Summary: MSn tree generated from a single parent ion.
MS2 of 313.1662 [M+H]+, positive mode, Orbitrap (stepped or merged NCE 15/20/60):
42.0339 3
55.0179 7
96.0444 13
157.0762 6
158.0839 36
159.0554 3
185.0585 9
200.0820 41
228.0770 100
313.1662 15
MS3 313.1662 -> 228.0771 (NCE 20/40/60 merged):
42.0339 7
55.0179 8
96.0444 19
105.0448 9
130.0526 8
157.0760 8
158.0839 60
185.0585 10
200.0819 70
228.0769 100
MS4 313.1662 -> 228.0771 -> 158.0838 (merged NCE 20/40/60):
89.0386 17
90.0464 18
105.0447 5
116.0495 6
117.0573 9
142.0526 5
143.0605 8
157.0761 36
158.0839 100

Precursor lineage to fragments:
C17H21N4O2+ -(C5H11N)-> C12H10N3O2+
Formula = C17H20N4O2
Smiles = Cc1nc(-c2cccnc2)[nH]c(=O)c1CC(=O)NC(C)C1CC1
